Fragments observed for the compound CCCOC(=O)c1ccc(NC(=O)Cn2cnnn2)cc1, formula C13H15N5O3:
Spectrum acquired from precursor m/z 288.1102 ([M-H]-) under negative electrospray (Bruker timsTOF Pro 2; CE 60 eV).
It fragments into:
strong (>30%): 91.0433 [C6H5N-]
medium (5-30%): 135.0324
Ion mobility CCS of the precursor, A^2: 172.5
